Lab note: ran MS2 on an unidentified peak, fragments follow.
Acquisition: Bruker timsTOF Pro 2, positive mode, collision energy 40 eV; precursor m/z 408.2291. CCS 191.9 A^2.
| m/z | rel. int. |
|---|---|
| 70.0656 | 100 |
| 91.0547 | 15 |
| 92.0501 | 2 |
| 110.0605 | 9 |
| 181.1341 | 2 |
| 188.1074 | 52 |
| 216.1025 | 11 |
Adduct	[M+H]+
Diagnostic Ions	91.0547 = benzyl/tropylium; 70.0656 = pyrrolinium (proline/pyrrolidine immonium)
Formula	C24H29N3O3
Groups	amide; benzene ring; pyridine; piperidine; pyrrolidine
Smiles	Cc1cccnc1OC1CCN(C(=O)C2CCCN2C(=O)Cc2ccccc2)CC1
